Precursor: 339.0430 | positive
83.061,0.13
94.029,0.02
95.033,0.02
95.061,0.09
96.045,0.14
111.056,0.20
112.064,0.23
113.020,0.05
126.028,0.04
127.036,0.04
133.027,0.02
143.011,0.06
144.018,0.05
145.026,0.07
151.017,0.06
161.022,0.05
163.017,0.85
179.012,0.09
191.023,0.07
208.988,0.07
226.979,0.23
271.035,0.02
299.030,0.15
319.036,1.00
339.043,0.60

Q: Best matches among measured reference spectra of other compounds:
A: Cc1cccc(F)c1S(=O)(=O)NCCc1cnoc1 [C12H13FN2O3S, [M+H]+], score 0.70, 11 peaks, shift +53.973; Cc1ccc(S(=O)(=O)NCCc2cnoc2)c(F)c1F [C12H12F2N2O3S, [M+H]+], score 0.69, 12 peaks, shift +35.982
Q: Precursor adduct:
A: [M+H]+
Q: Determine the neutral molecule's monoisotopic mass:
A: 338.0348
Q: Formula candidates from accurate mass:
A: C16H12ClFO5 (0.0 ppm), C12H10F4N2O3S (+2.7 ppm), C12H5F3N6O3 (-5.3 ppm), C16H15ClO4S (-6.6 ppm); 128 CHNOPSFCl formulas within 10 ppm
Q: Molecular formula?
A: C12H10F4N2O3S
Q: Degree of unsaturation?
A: 7
Q: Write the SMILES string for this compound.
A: O=S(=O)(NCCc1cnoc1)c1cc(C(F)(F)F)ccc1F
Q: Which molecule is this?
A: 2-fluoro-N-[2-(1,2-oxazol-4-yl)ethyl]-5-(trifluoromethyl)benzene-1-sulfonamide
Q: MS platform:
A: Bruker timsTOF Pro 2
Q: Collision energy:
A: stepped 20/40/60 eV
Q: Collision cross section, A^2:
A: 171.2
